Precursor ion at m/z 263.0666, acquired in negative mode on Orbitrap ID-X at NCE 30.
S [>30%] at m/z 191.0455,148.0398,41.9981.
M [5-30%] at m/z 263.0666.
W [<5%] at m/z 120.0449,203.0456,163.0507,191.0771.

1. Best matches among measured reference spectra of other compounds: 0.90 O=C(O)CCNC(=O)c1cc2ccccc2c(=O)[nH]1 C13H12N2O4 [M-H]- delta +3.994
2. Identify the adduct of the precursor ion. [M-H]-
3. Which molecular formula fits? C12H12N2O5
4. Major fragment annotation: 191.0455 C9H7N2O3-; 148.0398 C8H6NO2-; 41.9981 CNO-
5. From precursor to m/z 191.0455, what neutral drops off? C3H4O2
6. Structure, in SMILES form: c1(C(=O)NCCC(=O)O)ccc2c(c1)OCC(=O)N2
